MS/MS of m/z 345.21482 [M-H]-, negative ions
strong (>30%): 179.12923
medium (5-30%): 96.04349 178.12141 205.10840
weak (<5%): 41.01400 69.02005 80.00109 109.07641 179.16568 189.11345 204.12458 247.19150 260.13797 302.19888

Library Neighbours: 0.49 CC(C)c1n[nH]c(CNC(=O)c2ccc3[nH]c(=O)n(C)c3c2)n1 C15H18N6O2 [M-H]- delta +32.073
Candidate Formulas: C21H28F2N2 (+0.1 ppm), C16H34N4S2 (-1.1 ppm), C15H30N4O5 (+1.4 ppm), C16H26N8O (-2.5 ppm), C18H35ClN2S (+3.3 ppm); 7 CHNOPSFCl formulas within 5 ppm
Formula: C16H26N8O
Fragments: 205.10840 C10H13N4O-, 179.12923 C9H15N4-, 178.12141 C9H14N4-, 96.04349 C3H4N4-
Smiles: C(=O)(Nc1n[nH]c(CCC2CCCC2)n1)C(C(C)CC)n1cnnn1
Instrument: Orbitrap ID-X
Collision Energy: NCE 60%
